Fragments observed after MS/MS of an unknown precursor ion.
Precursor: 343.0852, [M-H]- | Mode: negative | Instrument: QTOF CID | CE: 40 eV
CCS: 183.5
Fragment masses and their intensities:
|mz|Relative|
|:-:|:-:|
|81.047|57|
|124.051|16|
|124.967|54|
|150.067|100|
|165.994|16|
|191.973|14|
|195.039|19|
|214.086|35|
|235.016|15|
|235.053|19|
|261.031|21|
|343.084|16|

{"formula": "C14H15F3N4OS", "smiles": "Cc1cc(C(=O)N2CCC(c3nc(C(F)(F)F)cs3)CC2)[nH]n1"}
